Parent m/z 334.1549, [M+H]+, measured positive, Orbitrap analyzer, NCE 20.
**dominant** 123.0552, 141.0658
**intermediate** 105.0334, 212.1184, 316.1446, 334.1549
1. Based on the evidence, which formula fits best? C20H19N3O2
2. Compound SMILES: Cc1ccc(NC(=O)c2cc(C)n(C)n2)c(C(=O)c2ccccc2)c1
